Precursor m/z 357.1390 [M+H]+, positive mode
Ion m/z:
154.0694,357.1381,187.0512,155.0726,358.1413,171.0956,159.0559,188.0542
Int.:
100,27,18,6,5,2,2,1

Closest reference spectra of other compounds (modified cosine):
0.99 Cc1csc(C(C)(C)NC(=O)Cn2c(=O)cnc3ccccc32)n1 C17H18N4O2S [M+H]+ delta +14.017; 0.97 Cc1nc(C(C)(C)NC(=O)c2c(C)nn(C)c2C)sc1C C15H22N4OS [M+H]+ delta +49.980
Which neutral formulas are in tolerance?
C15H21FN4O3S (-0.3 ppm), C23H17FN2O (-2.2 ppm), C18H20N4O2S (+2.9 ppm); 84 CHNOPSFCl formulas within 10 ppm
Best-fit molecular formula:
C18H20N4O2S
Major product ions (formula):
187.0512 C10H7N2O2+; 154.0694 C8H12NS+
Suggested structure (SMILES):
CCC(C)(NC(=O)Cn1c(=O)cnc2ccccc21)c1nc(C)cs1
MS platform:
Bruker timsTOF Pro 2
Energy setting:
20 eV
Collision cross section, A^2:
179.4
